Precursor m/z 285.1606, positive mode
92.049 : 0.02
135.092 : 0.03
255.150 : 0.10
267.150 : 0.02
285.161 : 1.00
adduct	[M+H]+
formula	C17H20N2O2
fragments	255.150 C16H19N2O+
rdbe	9
smiles	CCN(Cc1ccncc1)C(=O)C(CO)c1ccccc1
name	tropicamide
instrument	Orbitrap ID-X
collision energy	20% (normalized)
